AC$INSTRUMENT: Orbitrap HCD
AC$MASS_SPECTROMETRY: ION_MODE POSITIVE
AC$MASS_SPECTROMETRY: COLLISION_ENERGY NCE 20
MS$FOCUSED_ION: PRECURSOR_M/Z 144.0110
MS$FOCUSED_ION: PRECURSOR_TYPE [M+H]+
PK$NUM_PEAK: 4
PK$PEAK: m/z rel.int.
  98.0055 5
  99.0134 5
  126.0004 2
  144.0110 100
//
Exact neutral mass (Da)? 143.0041. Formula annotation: C5H5NO2S. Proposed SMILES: O=C(O)Cc1cncs1. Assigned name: 2-(Thiazol-5-yl)acetic acid.
